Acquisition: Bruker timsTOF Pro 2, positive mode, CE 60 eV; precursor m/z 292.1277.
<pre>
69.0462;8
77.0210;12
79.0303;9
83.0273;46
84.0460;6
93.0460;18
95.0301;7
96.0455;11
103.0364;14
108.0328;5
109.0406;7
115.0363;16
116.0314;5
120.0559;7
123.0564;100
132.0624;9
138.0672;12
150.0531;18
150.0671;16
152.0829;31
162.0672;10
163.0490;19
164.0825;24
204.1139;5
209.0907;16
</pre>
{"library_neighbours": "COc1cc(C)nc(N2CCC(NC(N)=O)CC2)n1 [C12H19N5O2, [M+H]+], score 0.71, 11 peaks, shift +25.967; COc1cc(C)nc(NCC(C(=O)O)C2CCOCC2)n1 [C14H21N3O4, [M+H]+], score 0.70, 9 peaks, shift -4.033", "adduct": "[M+H]+", "neutral_mass": "291.1195", "formula": "C12H16F3N3O2", "precursor_ion": "C12H17F3N3O2+", "fragments": "150.0531 C6H7F3N+, 115.0363 C3H6F3O+, 103.0364 C5H5F2+", "smiles": "COc1cc(C)nc(N2CCC(O)(C(F)(F)F)CC2)n1"}
